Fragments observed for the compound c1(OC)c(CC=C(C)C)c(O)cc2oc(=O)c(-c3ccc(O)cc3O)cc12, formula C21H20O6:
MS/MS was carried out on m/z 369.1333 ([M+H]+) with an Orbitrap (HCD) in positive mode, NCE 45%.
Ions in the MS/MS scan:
69.0697(22%),123.0440(61%),149.0231(23%),205.0500(31%),213.0556(19%),215.0708(28%),225.0554(18%),229.0866(27%),243.0660(54%),255.0659(30%),257.0810(24%),270.0535(46%),271.0609(23%),285.0772(100%),298.0485(28%),313.0719(42%)
